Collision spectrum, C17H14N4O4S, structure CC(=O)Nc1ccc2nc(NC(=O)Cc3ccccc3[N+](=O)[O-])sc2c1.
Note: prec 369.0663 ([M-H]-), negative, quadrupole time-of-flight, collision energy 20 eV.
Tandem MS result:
ABUNDANT (> 30 %):
136.040 [C7H6NO2-]; 206.039 [C9H8N3OS-]; 232.019 [C10H6N3O2S-]; 369.068 [C17H13N4O4S-]
LESS ABUNDANT (5–30 %):
322.065 [C17H12N3O2S-]
CCS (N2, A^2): 192.1
